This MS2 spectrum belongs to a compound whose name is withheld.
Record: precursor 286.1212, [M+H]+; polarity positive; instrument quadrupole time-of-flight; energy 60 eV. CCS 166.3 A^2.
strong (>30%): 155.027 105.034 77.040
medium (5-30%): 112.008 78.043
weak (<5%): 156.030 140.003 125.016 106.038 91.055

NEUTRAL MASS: 285.1132
PRECURSOR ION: C14H21ClNO3+
FRAGMENTS: 155.027 C8H8ClO+, 112.008 C6H5Cl+, 105.034 C7H5O+, 91.055 C7H7+, 77.040 C6H5+
DIAGNOSTIC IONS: 91.055 = benzyl/tropylium, 77.040 = phenyl
FORMULA: C14H20ClNO3
RDBE: 5
GROUPS: alcohol, methoxy, tertiary amine, benzene ring, pyrrolidine, aryl chloride
SMILES: COc1ccc(CN2CC(OC)CC2CO)cc1Cl
